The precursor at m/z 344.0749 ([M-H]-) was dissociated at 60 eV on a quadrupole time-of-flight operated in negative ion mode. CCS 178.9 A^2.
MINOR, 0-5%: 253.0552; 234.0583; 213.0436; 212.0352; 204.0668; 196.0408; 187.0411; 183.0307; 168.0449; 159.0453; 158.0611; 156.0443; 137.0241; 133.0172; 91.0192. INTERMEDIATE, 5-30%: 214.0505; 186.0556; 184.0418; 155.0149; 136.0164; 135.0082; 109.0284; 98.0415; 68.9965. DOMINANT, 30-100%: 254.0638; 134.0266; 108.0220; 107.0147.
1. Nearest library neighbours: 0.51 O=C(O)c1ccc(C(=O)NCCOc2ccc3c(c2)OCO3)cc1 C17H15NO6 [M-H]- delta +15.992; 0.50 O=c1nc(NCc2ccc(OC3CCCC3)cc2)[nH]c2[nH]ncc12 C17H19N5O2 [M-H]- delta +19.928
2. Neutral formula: C15H14F3NO5
3. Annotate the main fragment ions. 254.0638 C12H10F2NO3-; 109.0284 C6H5O2-; 108.0220 C6H4O2-
4. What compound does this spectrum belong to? 1-(2,3-dihydro-1,4-benzodioxine-6-carbonyl)-3-(trifluoromethyl)pyrrolidine-3-carboxylic acid
5. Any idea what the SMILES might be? O=C(c1ccc2c(c1)OCCO2)N1CCC(C(=O)O)(C(F)(F)F)C1
